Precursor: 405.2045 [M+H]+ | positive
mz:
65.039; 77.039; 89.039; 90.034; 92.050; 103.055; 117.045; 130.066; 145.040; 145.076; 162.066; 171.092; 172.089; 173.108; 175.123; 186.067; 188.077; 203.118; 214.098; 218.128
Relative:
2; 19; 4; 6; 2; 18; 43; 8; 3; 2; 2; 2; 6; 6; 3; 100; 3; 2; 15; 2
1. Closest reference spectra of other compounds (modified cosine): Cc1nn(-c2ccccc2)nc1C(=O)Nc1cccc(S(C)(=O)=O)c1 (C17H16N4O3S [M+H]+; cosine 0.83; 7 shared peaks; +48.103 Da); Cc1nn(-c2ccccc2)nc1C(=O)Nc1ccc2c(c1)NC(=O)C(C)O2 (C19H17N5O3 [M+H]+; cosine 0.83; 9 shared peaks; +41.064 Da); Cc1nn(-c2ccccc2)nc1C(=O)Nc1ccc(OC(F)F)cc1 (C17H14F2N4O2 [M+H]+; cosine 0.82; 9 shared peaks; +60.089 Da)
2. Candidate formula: C22H24N6O2
3. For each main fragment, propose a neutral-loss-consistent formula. 214.098 C12H12N3O+, 186.067 C10H8N3O+, 173.108 C11H13N2+, 117.045 C7H5N2+, 77.039 C6H5+
4. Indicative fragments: 77.039 = phenyl
5. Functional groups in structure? amide, aniline nitrogen, benzene ring, piperidine
6. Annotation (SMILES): Cc1nn(-c2ccccc2)nc1C(=O)Nc1cc(C(N)=O)ccc1N1CCCCC1
7. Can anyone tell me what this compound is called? N-[5-carbamoyl-2-(piperidin-1-yl)phenyl]-5-methyl-2-phenyl-2H-1,2,3-triazole-4-carboxamide
8. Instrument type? Bruker timsTOF Pro 2
9. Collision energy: 60 eV
10. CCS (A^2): 205.6
